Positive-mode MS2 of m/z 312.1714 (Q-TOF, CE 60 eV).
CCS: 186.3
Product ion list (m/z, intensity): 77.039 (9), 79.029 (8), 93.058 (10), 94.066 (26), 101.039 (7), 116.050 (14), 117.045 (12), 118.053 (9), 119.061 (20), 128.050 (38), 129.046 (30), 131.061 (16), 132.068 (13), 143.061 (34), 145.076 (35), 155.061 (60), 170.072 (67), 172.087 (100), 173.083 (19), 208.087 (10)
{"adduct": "[M+H]+", "formula": "C18H21N3O2", "smiles": "CCC1CC(C(=O)Nc2ccc(-c3ncccn3)cc2)CCO1"}
